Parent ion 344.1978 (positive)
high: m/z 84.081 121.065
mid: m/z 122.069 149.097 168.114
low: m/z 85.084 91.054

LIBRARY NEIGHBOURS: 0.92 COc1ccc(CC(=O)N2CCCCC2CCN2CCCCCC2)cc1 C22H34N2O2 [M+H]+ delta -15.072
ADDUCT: [M+H]+
CANDIDATE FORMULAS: C10H27FN7O3P (+2.4 ppm), C19H25N3O3 (+2.7 ppm), C16H29ClF3NO (+4.5 ppm), C11H29N5O5S (+4.6 ppm), C12H30FN5OS2 (+8.6 ppm); 40 CHNOPSFCl formulas within 10 ppm
FORMULA: C19H25N3O3
GROUPS: amide; methoxy; benzene ring; piperidine
SMILES: COc1ccc(CC(C)C(=O)N2CCCCC2c2noc(C)n2)cc1
INSTRUMENT: Bruker timsTOF Pro 2
COLLISION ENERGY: 40 eV
CCS: 177.1
